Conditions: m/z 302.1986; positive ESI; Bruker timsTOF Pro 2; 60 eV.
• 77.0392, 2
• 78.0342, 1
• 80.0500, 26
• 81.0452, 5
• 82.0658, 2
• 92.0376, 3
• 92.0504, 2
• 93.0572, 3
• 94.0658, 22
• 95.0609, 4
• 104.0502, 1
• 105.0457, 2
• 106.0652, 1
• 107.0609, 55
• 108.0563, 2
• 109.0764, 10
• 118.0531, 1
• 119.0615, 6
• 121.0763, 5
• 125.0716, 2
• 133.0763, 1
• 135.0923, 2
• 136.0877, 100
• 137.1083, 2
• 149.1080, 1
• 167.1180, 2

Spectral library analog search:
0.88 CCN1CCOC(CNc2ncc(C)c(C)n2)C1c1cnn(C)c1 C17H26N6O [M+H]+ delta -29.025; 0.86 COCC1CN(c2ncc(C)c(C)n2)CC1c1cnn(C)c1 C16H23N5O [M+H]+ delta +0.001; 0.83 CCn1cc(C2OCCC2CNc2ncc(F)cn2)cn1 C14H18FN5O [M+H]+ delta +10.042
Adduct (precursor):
[M+H]+
Monoisotopic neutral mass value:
301.1903
Which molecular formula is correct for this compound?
C16H23N5O
What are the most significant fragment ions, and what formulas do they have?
136.0877 C7H10N3+; 121.0763 C7H9N2+; 119.0615 C7H7N2+; 109.0764 C6H9N2+; 107.0609 C6H7N2+; 94.0658 C6H8N+; 81.0452 C4H5N2+; 80.0500 C5H6N+
Groups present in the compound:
pyrazole, pyrimidine
What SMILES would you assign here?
c1(C)cnc(NCC2CCOC2c2cnn(CC)c2)nc1C
